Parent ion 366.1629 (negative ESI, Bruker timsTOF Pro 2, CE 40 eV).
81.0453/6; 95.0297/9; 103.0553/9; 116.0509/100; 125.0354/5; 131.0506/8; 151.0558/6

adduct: [M-H]-
neutral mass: 367.1696
candidate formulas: C13H24ClF2N7O (+0.8 ppm), C21H22FN3O2 (+1.6 ppm), C13H23F6N3O2 (+2.0 ppm), C11H25F4N5O2S (+10.0 ppm); 60 CHNOPSFCl formulas within 10 ppm
formula: C21H22FN3O2
smiles: Cc1cc(C(=O)NCC(CO)Cc2ccccc2F)nn1-c1ccccc1
